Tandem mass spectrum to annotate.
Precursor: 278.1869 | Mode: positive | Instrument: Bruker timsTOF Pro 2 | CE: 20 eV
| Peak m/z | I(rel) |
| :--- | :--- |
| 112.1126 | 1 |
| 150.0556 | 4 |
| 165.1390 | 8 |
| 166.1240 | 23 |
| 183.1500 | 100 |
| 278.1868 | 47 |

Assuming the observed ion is [M+H]+, M is 278.1869 - 1.0073 = 277.1796 Da.
Note: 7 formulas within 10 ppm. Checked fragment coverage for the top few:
C8H23N9S -0.3 ppm, 94%
C12H24FN3O3 -2.0 ppm, 92%
C15H23N3O2 +2.2 ppm, 100%
C8H20FN9O +7.7 ppm, 97%
Parsimony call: C15H23N3O2 (+2.2 ppm, RDBE 6) beats C8H20FN9O, which covers the fragments equally but needs more heteroatom kinds.
MS2 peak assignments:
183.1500 C10H19N2O+, loss of C5H5NO
166.1240 C10H16NO+, loss of C5H8N2O
165.1390 C10H17N2+, loss of C5H7NO2
150.0556 C8H8NO2+, loss of C7H16N2
Q: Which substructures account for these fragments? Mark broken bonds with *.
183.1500 *CCC(=O)N1CCCC(C)C1CN
166.1240 *CCC(=O)N1CCCC(C)C1C*
150.0556 *C(=O)CCn1ccccc1=O
Everything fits CC1CCCN(C(=O)CCn2ccccc2=O)C1CN, a C15H23N3O2 molecule.
